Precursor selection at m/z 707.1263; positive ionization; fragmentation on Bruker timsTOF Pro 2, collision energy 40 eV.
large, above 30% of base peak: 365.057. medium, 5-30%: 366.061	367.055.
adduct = [2M+Na]+
formula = C17H14N2O4S
